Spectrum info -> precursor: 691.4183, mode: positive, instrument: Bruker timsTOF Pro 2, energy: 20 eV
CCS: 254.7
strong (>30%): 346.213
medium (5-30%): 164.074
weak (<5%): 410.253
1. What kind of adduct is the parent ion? [2M+H]+
2. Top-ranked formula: C19H27N3O3
3. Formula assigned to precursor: C38H55N6O6+
4. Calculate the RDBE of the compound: 8
5. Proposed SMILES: CC1CN(C(=O)C2CC2)CCC1NCc1ccc(OCC(N)=O)cc1
